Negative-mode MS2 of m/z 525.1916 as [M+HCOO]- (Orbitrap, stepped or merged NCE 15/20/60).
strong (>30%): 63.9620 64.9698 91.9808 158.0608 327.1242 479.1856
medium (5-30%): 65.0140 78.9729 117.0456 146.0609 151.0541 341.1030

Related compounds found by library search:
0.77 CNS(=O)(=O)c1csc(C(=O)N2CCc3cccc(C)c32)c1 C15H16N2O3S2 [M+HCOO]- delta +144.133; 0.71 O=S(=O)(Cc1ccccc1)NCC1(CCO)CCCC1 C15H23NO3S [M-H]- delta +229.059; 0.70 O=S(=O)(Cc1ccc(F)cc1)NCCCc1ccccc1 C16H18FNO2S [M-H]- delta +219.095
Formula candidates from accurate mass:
C21H34F2N2O4S2 (+1.2 ppm), C24H28N6O3S (-2.0 ppm), C18H39Cl2N2O6P (+2.3 ppm), C23H33Cl2F3N2O (+2.5 ppm); 148 CHNOPSFCl formulas within 5 ppm
What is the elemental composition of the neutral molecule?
C24H28N6O3S
Composition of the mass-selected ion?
C25H29N6O5S-
Propose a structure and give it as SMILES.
c1(Oc2ccc3[nH]c(C)cc3c2)ccnc(Nc2cccc(CS(=O)(=O)NCCN(C)C)c2)n1
Library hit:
Sulfatinib
